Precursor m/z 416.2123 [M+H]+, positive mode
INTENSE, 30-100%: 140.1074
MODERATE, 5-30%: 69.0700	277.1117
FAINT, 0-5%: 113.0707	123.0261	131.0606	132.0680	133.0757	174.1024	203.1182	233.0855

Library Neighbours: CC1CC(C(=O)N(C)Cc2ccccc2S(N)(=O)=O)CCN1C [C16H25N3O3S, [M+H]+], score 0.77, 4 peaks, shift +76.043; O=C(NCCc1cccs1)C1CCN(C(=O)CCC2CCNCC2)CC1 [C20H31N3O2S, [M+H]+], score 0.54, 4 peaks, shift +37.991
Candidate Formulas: C18H36ClFNO4P (-1.0 ppm), C21H29N5O2S (+2.0 ppm), C19H31FN3O4P (+3.4 ppm), C18H31Cl2N7 (+7.8 ppm); 86 CHNOPSFCl formulas within 10 ppm
Formula: C21H29N5O2S
Fragments: 277.1117 C13H17N4OS+; 140.1074 C8H14NO+; 69.0700 C5H9+
Rdbe: 10
Groups: amide, thioether, benzene ring, morpholine
Smiles: O=C(NCCSc1nnc(N2CCOCC2)n1-c1cccc(C)c1)C1CCCC1
Instrument: Bruker timsTOF Pro 2
Collision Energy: 60 eV
Ccs: 208.9
